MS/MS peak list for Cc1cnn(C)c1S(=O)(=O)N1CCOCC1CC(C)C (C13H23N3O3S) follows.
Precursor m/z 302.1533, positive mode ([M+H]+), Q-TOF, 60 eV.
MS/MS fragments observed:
66.034 28 C4H4N+
68.050 172 C4H6N+
70.066 39 C4H8N+
80.037 23 C4H4N2+
80.050 43 C5H6N+
81.045 325 C4H5N2+
82.066 70 C5H8N+
83.061 93 C4H7N2+
84.045 76 C4H6NO+
86.061 108 C4H8NO+
94.066 24 C6H8N+
95.061 999 C5H7N2+
97.076 925 C5H9N2+
98.007 34
109.076 560
110.072 40
111.056 132
144.037 35
159.023 23
161.038 28 C5H9N2O2S+
